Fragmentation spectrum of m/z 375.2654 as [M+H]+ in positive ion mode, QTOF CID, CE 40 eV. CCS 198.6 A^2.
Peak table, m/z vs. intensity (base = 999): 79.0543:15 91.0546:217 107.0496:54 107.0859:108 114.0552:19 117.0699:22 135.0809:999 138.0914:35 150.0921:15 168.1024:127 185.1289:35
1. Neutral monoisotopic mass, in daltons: 374.2569
2. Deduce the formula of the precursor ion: C22H35N2O3+
3. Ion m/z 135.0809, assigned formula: C9H11O+
4. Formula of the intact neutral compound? C22H34N2O3
5. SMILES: CCOc1ccccc1C(CC(C)C)NC(=O)N1CCC2(CCCOC2)C1
